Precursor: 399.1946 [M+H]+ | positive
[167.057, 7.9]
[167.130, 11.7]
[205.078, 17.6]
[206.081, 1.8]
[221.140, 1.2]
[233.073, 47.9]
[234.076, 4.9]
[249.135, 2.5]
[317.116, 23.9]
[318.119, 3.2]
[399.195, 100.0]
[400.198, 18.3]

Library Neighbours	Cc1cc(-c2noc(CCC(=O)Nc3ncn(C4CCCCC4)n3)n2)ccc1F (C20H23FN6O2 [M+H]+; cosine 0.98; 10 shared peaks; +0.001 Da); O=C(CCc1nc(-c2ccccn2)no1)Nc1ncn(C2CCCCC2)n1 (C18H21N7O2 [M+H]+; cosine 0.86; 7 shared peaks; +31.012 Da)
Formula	C20H23FN6O2
Groups	amide; benzene ring; aryl fluoride
Smiles	Cc1ccc(-c2noc(CCC(=O)Nc3ncn(C4CCCCC4)n3)n2)cc1F
Instrument	Bruker timsTOF Pro 2
Collision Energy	20 eV
Ccs	195.8
